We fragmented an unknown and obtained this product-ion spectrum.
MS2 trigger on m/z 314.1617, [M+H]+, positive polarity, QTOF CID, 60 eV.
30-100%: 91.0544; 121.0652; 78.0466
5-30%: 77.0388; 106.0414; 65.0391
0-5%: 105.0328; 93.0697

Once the [M+H]+ adduct is accounted for, M = 314.1617 - 1.0073 = 313.1544 Da.
Of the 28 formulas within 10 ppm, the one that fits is C16H19N5O2 (+1.8 ppm, RDBE 10).
Taking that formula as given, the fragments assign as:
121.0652 C8H9O+, loss of C8H11N5O
91.0544 C7H7+, loss of C9H13N5O2; benzyl/tropylium
78.0466 C6H6+, loss of C10H14N5O2
77.0388 C6H5+, loss of C10H15N5O2; phenyl
65.0391 C5H5+, loss of C11H15N5O2
For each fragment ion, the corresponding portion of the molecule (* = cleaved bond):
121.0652 *Cc1cccc(OC)c1
91.0544 *Cc1cccc(*)c1
78.0466 *c1cccc(*)c1
77.0388 *c1cccc(*)c1
In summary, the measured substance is COc1cccc(CNC(=O)Nc2nn(C(C)C)cc2C#N)c1, of composition C16H19N5O2.
